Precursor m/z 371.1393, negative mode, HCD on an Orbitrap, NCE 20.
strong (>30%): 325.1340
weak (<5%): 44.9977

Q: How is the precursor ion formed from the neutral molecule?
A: [M+HCOO]-
Q: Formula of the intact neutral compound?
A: C14H22N4O3S
Q: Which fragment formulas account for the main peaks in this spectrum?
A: 325.1340 C14H21N4O3S-
Q: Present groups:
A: amide; sulfonamide; piperidine; pyrazole
Q: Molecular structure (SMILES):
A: O=C(c1cn[nH]c1)N1CCC(S(=O)(=O)N2CCCCC2)CC1
